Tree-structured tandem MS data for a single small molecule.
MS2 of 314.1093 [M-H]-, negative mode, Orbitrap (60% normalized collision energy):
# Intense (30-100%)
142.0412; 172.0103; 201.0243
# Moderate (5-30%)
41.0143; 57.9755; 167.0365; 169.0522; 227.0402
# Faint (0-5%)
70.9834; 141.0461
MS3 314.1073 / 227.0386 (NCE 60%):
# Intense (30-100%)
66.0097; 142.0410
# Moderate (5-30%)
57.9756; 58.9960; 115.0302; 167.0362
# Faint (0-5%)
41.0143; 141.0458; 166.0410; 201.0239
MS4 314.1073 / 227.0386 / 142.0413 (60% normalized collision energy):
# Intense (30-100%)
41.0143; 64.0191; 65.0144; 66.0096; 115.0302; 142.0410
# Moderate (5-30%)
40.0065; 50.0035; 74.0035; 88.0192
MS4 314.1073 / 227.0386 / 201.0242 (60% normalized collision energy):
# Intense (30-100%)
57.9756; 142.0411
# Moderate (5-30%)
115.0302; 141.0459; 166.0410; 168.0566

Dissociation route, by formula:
C15H16N5OS-, minus C4H9NO gives C11H7N4S-, minus C2H2 gives C9H5N4S-
{"formula": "C15H17N5OS", "smiles": "c1ccc2c(c1)[nH]c1nc(SCCN3CCOCC3)nnc12"}
